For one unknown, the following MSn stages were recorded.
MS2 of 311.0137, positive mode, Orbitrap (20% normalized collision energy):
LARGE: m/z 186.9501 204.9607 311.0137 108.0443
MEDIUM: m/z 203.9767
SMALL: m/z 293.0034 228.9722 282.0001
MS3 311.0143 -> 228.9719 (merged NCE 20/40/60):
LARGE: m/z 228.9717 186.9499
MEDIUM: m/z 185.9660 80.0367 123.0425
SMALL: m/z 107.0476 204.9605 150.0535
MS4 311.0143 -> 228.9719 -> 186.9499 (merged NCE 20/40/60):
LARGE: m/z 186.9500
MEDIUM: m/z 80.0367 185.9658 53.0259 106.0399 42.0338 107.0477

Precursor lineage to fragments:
C11H12BrN4O2+ -(C5H6O)-> C6H6BrN4O+ -(CH2N2)-> C5H4BrN2O+
Adduct: [M+H]+
Formula: C11H11BrN4O2
Smiles: Cc1ccc(C=NNC(=O)c2c(Br)cnn2C)o1
